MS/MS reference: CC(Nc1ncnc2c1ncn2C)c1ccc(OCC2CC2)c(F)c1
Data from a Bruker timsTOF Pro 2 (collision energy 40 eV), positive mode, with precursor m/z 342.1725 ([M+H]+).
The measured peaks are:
82.0650, 3 / 91.0544, 9 / 109.0451, 7 / 111.0606, 6 / 121.0504, 8 / 133.0511, 5 / 139.0557, 100 / 148.0621, 14 / 150.0778, 75 / 202.1086, 13 / 230.1037, 6 / 272.1261, 22
CCS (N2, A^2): 186.5
